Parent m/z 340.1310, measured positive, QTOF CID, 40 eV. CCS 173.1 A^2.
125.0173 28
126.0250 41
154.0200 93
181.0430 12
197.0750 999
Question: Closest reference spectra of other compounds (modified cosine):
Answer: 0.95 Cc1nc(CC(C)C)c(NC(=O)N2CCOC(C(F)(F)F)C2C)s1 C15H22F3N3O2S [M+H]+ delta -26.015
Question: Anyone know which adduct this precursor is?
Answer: [M+H]+
Question: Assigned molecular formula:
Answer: C13H20F3N3O2S
Question: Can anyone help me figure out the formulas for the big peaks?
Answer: 126.0250 C5H6N2S+
Question: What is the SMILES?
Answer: Cc1nc(CC(C)C)c(NC(=O)N(C)CC(O)C(F)(F)F)s1
